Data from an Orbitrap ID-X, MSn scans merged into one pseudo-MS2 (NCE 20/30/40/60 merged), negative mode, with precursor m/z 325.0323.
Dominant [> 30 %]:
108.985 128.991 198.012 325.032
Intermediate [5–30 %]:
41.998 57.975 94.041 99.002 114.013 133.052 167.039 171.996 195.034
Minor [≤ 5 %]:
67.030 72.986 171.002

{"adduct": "[M-H]-", "neutral_mass": "326.0404", "fragments": "198.012 C9H6ClFNO-; 195.034 C7H7N4OS-; 171.002 C8H5ClFO-; 128.991 C6H3ClF-; 108.985 C6H2Cl-; 67.030 C3H3N2-; 41.998 CNO-", "diagnostic_ions": "41.998 = cyanate", "formula": "C13H12ClFN4OS", "smiles": "n1nc(N2CC(NC(=O)c3cc(F)cc(Cl)c3)C2)sc1C"}
